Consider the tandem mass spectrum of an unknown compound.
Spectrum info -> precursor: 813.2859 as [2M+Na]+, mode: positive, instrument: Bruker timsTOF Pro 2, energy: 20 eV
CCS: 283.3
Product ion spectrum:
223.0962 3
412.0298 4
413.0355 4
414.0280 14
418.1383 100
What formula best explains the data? C21H21N3O5. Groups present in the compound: ester, amide, methoxy, benzene ring. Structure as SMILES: COC(=O)CC(NC(=O)c1cnc2ccccc2n1)c1ccc(OC)c(OC)c1. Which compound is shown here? methyl 3-(3,4-dimethoxyphenyl)-3-[(quinoxalin-2-yl)formamido]propanoate.
